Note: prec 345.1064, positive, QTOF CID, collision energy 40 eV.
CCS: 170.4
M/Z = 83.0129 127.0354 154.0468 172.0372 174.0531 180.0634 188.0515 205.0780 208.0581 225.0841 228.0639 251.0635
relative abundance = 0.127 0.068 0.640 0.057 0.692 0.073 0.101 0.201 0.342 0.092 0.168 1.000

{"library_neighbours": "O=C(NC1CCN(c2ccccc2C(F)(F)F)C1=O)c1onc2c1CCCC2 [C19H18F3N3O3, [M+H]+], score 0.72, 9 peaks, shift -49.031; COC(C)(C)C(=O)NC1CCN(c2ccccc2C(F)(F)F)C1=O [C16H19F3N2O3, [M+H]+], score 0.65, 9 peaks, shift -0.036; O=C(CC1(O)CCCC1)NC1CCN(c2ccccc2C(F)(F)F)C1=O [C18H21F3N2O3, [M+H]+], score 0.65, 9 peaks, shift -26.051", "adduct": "[M+H]+", "neutral_mass": "344.0984", "candidate_formulas": "C11H17N6O5P (-2.0 ppm), C15H15F3N2O4 (+2.1 ppm), C13H13ClN10 (-6.4 ppm); 95 CHNOPSFCl formulas within 10 ppm", "formula": "C15H15F3N2O4", "fragments": "228.0639 C11H9F3NO+; 174.0531 C8H7F3N+; 154.0468 C8H6F2N+", "smiles": "O=C(O)C(C)C(=O)NC1CCN(c2ccccc2C(F)(F)F)C1=O"}
